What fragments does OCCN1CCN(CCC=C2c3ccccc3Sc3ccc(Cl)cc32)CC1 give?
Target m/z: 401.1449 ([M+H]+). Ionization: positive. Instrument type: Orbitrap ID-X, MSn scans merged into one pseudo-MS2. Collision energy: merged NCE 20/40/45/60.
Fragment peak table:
231.003 100 C13H8ClS+
401.145 71 C22H26ClN2OS+
271.034 60 C16H12ClS+
97.076 45 C5H9N2+
221.042 44 C15H9S+
139.123 33 C8H15N2+
234.050 32 C16H10S+
100.076 32 C5H10NO+
235.058 26 C16H11S+
196.034 26
202.078 21 C16H10+
199.031 21 C13H8Cl+
45.033 19 C2H5O+
152.062 18 C12H8+
128.094 17 C6H12N2O+
195.026 16
236.065 16 C16H12S+
238.054 14 C16H11Cl+
70.065 13 C4H8N+
82.065 12 C5H8N+
